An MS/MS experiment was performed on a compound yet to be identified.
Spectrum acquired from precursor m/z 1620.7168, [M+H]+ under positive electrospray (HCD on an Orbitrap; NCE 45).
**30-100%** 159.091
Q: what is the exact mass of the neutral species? 1619.7104. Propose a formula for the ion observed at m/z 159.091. C10H11N2+. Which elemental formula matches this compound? C72H101N17O26. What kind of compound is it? Peptidomimetics / Depsipeptides. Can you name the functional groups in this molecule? carboxylic acid, lactone, amide, lactam, ketone, alcohol, primary amine. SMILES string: CCCCCCCCCC(=O)NC(Cc1c[nH]c2ccccc12)C(=O)NC(CC(N)=O)C(=O)NC(CC(=O)O)C(=O)NC1C(=O)NCC(=O)NC(CCCN)C(=O)NC(CC(=O)O)C(=O)NC(C)C(=O)NC(CC(=O)O)C(=O)NCC(=O)NC(CO)C(=O)NC(C(C)CC(=O)O)C(=O)NC(CC(=O)c2ccccc2N)C(=O)OC1C. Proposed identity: Daptomycin.
